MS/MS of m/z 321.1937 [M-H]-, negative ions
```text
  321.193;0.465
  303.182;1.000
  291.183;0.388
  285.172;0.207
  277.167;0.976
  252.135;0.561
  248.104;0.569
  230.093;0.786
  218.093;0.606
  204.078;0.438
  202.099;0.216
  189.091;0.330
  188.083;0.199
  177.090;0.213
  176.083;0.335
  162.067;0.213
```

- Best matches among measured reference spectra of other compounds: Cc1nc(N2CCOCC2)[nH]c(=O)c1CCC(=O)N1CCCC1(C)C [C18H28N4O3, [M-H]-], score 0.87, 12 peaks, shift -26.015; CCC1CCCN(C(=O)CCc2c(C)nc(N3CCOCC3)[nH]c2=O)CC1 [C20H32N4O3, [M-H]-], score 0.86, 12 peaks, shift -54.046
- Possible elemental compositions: C16H26N4O3 (+1.5 ppm), C13H27FN4O4 (-2.0 ppm), C14H28F2N4S (+2.2 ppm); 19 CHNOPSFCl formulas within 10 ppm
- Suggest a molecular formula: C16H26N4O3
- Formula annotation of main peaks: 303.182 C16H23N4O2-; 291.183 C15H23N4O2-; 277.167 C14H21N4O2-; 252.135 C12H18N3O3-; 248.104 C12H14N3O3-; 230.093 C12H12N3O2-; 218.093 C11H12N3O2-; 204.078 C10H10N3O2-
- Which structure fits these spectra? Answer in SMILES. N(CC(C)C)C(=O)CCc1c(C)nc(N2CCOCC2)[nH]c1=O
- Which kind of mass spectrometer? Bruker timsTOF Pro 2
- Collision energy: 40 eV
- Collision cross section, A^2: 184.3
